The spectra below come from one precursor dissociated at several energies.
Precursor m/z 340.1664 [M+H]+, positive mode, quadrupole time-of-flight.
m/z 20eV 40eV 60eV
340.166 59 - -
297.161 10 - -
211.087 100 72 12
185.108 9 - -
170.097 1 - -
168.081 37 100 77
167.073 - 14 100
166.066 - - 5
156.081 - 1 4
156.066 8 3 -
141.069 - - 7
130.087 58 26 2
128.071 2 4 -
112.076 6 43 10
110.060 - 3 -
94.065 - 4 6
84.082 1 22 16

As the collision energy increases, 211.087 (C13H11N2O+) gives way to 167.073 (C12H9N+) as the dominant ion.
FRAGMENTS: 211.087 C13H11N2O+, 168.081 C12H10N+, 167.073 C12H9N+, 130.087 C6H12NO2+, 112.076 C6H10NO+, 84.082 C5H10N+
FORMULA: C19H21N3O3
SMILES: O=C(O)C1CCN(C(=O)NCc2cccc(-c3ccccn3)c2)CC1
